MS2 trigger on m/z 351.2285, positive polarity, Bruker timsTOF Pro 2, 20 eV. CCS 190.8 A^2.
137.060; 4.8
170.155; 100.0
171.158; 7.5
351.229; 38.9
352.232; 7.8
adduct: [M+H]+
formula: C19H30N2O4
smiles: COc1ccc(CNC(=O)C(C(C)C)N2CC(C)OC(C)C2)cc1O
